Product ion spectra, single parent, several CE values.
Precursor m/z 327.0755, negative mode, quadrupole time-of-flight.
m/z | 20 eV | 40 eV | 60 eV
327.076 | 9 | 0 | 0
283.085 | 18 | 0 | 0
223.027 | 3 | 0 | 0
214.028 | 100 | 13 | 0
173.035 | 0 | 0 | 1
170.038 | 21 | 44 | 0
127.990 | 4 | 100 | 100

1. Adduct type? [M-H]-
2. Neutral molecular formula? C14H17ClN2O5
3. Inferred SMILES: CC(C)Oc1ncc(C(=O)N2CCOCC2C(=O)O)cc1Cl
